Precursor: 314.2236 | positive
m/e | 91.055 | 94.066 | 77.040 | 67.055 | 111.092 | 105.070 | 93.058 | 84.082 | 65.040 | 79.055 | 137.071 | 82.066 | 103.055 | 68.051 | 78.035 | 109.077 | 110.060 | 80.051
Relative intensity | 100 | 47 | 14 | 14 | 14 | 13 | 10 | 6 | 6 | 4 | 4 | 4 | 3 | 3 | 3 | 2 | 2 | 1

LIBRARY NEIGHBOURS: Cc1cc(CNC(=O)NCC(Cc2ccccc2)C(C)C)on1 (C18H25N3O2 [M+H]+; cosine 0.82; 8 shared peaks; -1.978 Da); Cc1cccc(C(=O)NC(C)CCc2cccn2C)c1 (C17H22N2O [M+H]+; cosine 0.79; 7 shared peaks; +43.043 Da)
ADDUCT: [M+H]+
NEUTRAL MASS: 313.2154
CANDIDATE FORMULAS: C16H28FN3O2 (-0.7 ppm), C19H27N3O (+2.9 ppm), C16H31N3OS (-7.9 ppm); 11 CHNOPSFCl formulas within 10 ppm
FORMULA: C19H27N3O
PRECURSOR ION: C19H28N3O+
SMILES: C1CC(C#N)CCN1C(=O)NCC(Cc1ccccc1)C(C)C
INSTRUMENT: Bruker timsTOF Pro 2
COLLISION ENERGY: 60 eV
CCS: 177.4
